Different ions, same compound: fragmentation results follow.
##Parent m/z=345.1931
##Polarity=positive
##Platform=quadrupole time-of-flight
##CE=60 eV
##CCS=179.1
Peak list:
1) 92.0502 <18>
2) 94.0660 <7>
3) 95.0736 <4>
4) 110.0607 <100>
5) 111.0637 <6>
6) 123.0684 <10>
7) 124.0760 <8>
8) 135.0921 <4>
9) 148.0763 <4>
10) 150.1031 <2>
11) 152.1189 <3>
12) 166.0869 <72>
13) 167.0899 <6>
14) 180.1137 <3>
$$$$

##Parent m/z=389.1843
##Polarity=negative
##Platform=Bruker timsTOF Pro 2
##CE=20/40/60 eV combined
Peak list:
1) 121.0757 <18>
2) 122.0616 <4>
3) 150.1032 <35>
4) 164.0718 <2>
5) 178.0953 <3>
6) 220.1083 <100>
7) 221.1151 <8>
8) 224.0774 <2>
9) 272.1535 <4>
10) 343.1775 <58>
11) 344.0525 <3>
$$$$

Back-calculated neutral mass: 344.1858 from 345.1931 as [M+H]+, 344.1861 from 389.1843 as [M+HCOO]-.
formula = C18H24N4O3
fragments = from the [M+HCOO]- precursor, 343.1775 C18H23N4O3-, 220.1083 C11H14N3O2-, 150.1032 C8H12N3-, 122.0616 C7H8NO-, 121.0757 C7H9N2-
smiles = Cc1ccn(CC(C)(O)C(=O)N2CCC(c3ncc[nH]3)CC2)c(=O)c1
